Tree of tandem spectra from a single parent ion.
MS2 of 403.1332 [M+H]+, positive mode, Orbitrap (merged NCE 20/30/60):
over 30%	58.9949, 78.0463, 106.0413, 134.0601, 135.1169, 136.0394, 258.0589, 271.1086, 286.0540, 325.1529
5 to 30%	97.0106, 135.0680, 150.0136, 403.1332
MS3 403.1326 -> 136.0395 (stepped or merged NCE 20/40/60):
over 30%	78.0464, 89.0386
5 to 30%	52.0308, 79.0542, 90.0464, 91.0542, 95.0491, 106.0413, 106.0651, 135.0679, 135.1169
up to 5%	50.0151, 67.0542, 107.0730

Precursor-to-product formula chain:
C20H23N2O5S+ -(C13H17NO3S)-> C7H6NO2+
- Which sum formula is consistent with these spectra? C20H22N2O5S
- Propose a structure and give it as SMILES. CCOC(=O)C1CSC(Cc2ccc(OCc3ccc([N+](=O)[O-])cc3)cc2)N1
